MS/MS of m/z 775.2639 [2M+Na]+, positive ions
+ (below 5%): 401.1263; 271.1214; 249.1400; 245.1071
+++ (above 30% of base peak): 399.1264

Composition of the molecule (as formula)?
C18H21FN4O2S
Canonical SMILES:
O=C(c1ccc(F)cc1)N1CCCN(C(C)C(=O)Nc2nccs2)CC1
Instrument:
Bruker timsTOF Pro 2
Collision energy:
20/40/60 eV combined
CCS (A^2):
258.4
